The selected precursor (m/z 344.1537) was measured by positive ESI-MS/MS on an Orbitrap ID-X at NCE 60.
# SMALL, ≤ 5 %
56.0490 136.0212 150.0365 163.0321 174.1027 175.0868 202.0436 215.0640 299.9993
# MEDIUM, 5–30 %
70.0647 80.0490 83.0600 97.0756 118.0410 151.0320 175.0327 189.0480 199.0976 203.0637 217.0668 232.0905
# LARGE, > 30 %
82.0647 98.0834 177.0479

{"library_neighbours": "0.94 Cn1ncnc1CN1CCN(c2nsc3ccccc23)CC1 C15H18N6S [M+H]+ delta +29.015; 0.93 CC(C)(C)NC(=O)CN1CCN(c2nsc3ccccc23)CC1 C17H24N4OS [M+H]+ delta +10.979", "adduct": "[M+H]+", "formula": "C17H21N5OS", "fragments": "177.0479 C9H9N2S+; 98.0834 C5H10N2+; 82.0647 C5H8N+", "smiles": "CC(C)c1noc(CN2CCN(c3nsc4ccccc34)CC2)n1"}
